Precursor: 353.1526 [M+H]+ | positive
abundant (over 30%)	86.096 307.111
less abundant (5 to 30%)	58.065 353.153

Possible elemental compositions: C15H26F2N2OS2 (-0.4 ppm), C17H24N2O4S (-1.0 ppm), C25H20O2 (-2.9 ppm), C18H25O5P (+3.9 ppm); 37 CHNOPSFCl formulas within 5 ppm
So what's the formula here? C17H24N2O4S
Structural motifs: ester, amide, ketone, tertiary amine, thiophene
What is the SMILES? CCOC(=O)c1c(NC(=O)CN(CC)CC)sc2c1CCCC2=O
MS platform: Orbitrap ID-X, MSn scans merged into one pseudo-MS2
Collision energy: NCE 20/30/40/60 merged
